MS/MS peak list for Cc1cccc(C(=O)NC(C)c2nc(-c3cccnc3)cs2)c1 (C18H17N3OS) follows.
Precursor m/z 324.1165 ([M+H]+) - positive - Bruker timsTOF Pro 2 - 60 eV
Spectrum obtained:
tall (>30%): m/z 91.055,104.050,119.053,136.022,163.033,189.049,190.045
medium (5-30%): m/z 92.052,109.011,118.054,131.061,204.060
